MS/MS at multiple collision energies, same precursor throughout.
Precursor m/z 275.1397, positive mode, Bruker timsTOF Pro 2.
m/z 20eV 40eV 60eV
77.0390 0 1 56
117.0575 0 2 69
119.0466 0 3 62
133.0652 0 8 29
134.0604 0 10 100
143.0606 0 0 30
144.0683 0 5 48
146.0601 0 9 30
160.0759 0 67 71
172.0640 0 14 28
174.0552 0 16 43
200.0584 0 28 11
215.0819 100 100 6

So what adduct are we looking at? [M+H]+. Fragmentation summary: 215.0819 C12H11N2O2+, 200.0584 C11H8N2O2+, 172.0640 C10H8N2O+, 144.0683 C9H8N2+, 143.0606 C9H7N2+, 77.0390 C6H5+. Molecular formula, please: C15H18N2O3. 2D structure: CCCOC(=O)c1nc(-c2cccc(OC)c2)[nH]c1C. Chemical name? propyl 2-(3-methoxyphenyl)-5-methyl-1H-imidazole-4-carboxylate.
